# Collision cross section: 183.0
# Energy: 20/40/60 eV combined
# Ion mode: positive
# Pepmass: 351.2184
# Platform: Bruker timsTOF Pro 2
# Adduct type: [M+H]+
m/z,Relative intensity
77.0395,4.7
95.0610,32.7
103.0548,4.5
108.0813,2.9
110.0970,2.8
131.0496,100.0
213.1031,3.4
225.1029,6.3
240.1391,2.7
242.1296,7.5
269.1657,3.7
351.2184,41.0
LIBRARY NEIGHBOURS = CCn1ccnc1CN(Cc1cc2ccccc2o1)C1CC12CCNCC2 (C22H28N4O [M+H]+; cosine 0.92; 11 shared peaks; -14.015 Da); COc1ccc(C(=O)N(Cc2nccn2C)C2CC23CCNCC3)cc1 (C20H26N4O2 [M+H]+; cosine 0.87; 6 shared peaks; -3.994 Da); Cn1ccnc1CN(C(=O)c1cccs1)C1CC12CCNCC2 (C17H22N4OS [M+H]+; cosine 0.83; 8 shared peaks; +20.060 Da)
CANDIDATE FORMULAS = C21H26N4O (+1.3 ppm), C10H26N10O4 (-7.8 ppm), C14H31N4O4P (+8.1 ppm), C18H36ClO2P (-8.6 ppm), C13H27FN6O4 (+9.5 ppm); 28 CHNOPSFCl formulas within 10 ppm
FORMULA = C21H26N4O
PRECURSOR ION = C21H27N4O+
FRAGMENTS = 242.1296 C14H16N3O+; 131.0496 C9H7O+; 95.0610 C5H7N2+
SMILES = Cn1ccnc1CN(Cc1cc2ccccc2o1)C1CC12CCNCC2
NAME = N-[(1-benzofuran-2-yl)methyl]-N-[(1-methyl-1H-imidazol-2-yl)methyl]-6-azaspiro[2.5]octan-1-amine
